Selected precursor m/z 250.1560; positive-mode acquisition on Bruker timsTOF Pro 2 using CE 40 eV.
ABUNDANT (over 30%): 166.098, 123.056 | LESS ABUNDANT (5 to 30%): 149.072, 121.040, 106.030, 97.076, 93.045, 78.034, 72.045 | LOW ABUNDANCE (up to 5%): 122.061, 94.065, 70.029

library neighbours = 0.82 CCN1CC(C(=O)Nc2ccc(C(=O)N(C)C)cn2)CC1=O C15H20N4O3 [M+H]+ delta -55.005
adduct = [M+H]+
candidate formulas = C11H24NO3P (-2.6 ppm), C12H24ClNO2 (-3.3 ppm), C13H19N3O2 (+4.0 ppm); 6 CHNOPSFCl formulas within 10 ppm
formula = C13H19N3O2
smiles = CC(C)CC(=O)Nc1ccc(C(=O)N(C)C)cn1
